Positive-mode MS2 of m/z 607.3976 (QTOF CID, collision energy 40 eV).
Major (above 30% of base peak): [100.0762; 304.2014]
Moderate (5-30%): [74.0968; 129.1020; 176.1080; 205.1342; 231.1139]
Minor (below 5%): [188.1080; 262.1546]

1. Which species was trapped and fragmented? [2M+H]+
2. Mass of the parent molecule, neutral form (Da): 303.1947
3. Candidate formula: C17H25N3O2
4. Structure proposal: CC(C)N(C)C(=O)NCC1CC(=O)N(C)C1c1ccccc1
